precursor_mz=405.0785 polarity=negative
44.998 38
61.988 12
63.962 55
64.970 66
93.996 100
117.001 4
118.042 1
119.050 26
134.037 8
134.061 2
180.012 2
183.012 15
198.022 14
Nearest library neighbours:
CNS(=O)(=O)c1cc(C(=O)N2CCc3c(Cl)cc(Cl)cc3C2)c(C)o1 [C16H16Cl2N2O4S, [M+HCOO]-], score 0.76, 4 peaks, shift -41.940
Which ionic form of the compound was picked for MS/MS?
[M+HCOO]-
Possible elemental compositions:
C14H20N2O5S2 (-3.0 ppm), C9H16Cl2F2N8O (+3.0 ppm), C22H16O3S (-4.8 ppm); 65 CHNOPSFCl formulas within 5 ppm
Chemical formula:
C14H20N2O5S2
What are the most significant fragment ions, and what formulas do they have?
183.012 C8H7O3S-, 119.050 C8H7O-, 93.996 CH4NO2S-, 64.970 HO2S-, 63.962 O2S-
Proposed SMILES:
S(=O)(=O)(NC)C1CCN(S(=O)(=O)c2cccc3c2OCC3)CC1
MS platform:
Orbitrap ID-X
Energy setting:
NCE 60%
